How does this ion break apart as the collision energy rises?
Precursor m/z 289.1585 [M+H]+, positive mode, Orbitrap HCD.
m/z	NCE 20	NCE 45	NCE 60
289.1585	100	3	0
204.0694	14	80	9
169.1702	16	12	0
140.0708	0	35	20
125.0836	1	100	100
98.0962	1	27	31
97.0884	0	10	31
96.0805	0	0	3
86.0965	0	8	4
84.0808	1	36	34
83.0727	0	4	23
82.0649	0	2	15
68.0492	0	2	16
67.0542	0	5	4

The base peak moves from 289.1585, C13H25N2O3S+, at the lowest energy to 125.0836, C7H11NO+, at the highest.
{"fragments": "204.0694 C8H14NO3S+, 169.1702 C10H21N2+, 125.0836 C7H11NO+, 98.0962 C6H12N+, 97.0884 C6H11N+, 84.0808 C5H10N+, 83.0727 C5H9N+, 82.0649 C5H8N+", "formula": "C13H24N2O3S", "smiles": "CS(=O)(=O)CC(=O)N1CCCC1CN1CCCCC1"}
